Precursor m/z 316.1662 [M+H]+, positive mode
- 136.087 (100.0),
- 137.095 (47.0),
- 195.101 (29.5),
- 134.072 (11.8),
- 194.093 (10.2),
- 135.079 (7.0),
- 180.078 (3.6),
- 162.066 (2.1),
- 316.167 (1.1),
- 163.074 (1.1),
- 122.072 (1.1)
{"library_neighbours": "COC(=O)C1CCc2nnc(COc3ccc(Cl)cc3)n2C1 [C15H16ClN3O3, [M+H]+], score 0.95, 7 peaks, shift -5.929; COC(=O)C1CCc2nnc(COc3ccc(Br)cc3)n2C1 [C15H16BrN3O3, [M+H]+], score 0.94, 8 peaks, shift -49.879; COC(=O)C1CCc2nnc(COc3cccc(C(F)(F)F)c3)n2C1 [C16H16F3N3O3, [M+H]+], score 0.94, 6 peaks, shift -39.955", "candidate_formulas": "C17H21N3O3 (+2.0 ppm), C12H21F4N3O2 (+6.1 ppm), C10H26N3O6P (+9.5 ppm); 34 CHNOPSFCl formulas within 10 ppm", "formula": "C17H21N3O3", "precursor_ion": "C17H22N3O3+", "fragments": "137.095 C9H13O+, 136.087 C7H10N3+, 134.072 C7H8N3+", "groups": "ester, methoxy, benzene ring", "smiles": "COC(=O)C1CCc2nnc(COc3cc(C)cc(C)c3)n2C1", "instrument": "Bruker timsTOF Pro 2", "collision_energy": "40 eV", "ccs": "179.0"}
